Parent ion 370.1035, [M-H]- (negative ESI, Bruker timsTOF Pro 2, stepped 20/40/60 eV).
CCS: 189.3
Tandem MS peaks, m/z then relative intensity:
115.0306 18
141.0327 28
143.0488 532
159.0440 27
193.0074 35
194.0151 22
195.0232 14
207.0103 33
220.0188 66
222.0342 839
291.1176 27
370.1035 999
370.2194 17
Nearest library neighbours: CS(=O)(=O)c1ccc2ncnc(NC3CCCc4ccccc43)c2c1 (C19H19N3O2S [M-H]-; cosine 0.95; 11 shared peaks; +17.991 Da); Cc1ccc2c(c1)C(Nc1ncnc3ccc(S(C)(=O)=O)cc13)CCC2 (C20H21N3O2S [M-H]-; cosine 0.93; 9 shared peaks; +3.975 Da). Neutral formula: C19H18FN3O2S. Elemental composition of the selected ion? C19H17FN3O2S-. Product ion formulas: 222.0342 C9H8N3O2S-, 220.0188 C9H6N3O2S-, 207.0103 C8H5N3O2S-, 193.0074 C8H5N2O2S-. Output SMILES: CS(=O)(=O)c1ccc2ncnc(NC3CCCc4cc(F)ccc43)c2c1.
